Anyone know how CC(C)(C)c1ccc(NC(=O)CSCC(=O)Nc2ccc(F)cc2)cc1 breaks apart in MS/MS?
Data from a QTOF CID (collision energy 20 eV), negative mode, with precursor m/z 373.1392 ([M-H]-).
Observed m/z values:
373.140	68	C20H22FN2O2S-
339.152	100
262.091	3	C14H16NO2S-
228.102	3
224.018	5	C10H7FNO2S-
220.081	77	C12H14NOS-
190.030	9
182.008	95	C8H5FNOS-
162.002	6	C8H4NOS-
154.013	4	C7H5FNS-
149.029	3
148.113	5	C10H14N-
110.042	11	C6H5FN-
